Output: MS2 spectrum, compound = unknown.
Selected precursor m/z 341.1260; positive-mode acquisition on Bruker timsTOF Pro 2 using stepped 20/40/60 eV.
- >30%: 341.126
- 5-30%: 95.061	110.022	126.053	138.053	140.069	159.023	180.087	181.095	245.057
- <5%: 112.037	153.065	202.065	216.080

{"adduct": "[M+H]+", "formula": "C12H19F3N4O2S", "smiles": "Cc1nc(S(=O)(=O)N2CCCN(CC(F)(F)F)CC2)cn1C"}
